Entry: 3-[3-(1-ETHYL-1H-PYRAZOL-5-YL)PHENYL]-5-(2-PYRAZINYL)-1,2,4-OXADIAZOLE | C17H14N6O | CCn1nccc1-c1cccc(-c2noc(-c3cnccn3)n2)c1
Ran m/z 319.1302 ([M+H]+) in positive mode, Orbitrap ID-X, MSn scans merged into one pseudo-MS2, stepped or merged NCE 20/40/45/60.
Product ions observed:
52.018 400
79.029 204
97.039 801
107.024 53
125.034 203
170.071 30
186.066 34
198.103 68
214.098 91
301.120 35
319.130 999
